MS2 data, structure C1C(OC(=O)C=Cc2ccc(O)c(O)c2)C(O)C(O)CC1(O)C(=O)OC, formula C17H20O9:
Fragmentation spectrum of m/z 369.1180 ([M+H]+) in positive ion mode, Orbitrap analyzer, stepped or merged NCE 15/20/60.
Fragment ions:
s, >30%: m/z 163.0392
m, 5-30%: m/z 135.0441 117.0334 145.0285 89.0384
w, <5%: m/z 107.0490
